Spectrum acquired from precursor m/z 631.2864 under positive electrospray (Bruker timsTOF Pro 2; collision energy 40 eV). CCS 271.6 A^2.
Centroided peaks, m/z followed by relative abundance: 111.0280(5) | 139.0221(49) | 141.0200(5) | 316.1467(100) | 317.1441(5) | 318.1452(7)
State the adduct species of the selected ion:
[2M+H]+
State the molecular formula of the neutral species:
C17H21N3OS
Present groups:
amide; tertiary amine; pyridine; piperazine; thiophene
Record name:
1-(2,5-dimethylthiophene-3-carbonyl)-4-[(pyridin-4-yl)methyl]piperazine
Structural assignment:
Cc1cc(C(=O)N2CCN(Cc3ccncc3)CC2)c(C)s1
